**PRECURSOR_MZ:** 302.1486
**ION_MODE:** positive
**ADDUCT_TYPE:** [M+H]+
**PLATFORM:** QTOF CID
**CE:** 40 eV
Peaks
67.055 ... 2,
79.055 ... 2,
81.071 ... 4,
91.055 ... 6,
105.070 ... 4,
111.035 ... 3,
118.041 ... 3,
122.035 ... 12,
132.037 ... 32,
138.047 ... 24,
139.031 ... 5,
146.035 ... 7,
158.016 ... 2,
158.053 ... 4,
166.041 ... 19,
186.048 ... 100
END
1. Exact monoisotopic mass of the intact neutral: 301.1402
2. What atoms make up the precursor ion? C14H19F3N3O+
3. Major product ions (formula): 186.048 C7H6F2N3O+; 166.041 C7H5FN3O+; 146.035 C7H4N3O+; 132.037 C4H4F2N3+; 122.035 C5H4N3O+; 105.070 C8H9+; 81.071 C6H9+
4. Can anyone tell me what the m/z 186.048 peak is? C7H6F2N3O+
5. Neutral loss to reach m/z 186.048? C7H13F
6. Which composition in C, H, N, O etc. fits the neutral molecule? C14H18F3N3O
7. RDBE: 6
8. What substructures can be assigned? amide; pyrazole; trifluoromethyl
9. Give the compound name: 2-cyclohexyl-N-[3-(trifluoromethyl)-1H-pyrazol-4-yl]cyclopropane-1-carboxamide
10. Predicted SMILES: O=C(Nc1c[nH]nc1C(F)(F)F)C1CC1C1CCCCC1
